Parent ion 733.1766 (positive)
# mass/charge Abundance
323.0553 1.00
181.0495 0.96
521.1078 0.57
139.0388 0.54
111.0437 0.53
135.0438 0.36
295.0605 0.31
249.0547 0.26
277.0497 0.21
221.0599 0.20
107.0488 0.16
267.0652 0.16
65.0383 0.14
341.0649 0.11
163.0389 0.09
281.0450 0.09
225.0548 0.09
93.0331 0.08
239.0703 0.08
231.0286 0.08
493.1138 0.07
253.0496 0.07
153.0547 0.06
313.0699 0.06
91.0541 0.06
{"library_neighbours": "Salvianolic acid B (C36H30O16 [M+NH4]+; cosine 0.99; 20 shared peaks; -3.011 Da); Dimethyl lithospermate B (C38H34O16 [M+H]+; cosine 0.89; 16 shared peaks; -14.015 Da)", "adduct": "[M+H]+", "formula": "C37H32O16", "smiles": "COC(=O)C(Cc1ccc(O)c(O)c1)OC(=O)C1c2c(C=CC(=O)OC(Cc3ccc(O)c(O)c3)C(=O)O)ccc(O)c2OC1c1ccc(O)c(O)c1", "name": "9''-Methyl salvianolate B", "instrument": "Orbitrap ID-X", "collision_energy": "NCE 15/20/60 merged"}
